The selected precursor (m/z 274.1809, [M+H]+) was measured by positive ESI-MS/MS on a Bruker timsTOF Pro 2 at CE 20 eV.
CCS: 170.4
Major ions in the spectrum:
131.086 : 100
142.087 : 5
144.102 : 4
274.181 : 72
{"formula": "C17H23NO2", "smiles": "CC1(C(=O)O)CCN(Cc2ccc3c(c2)CCC3)CC1"}
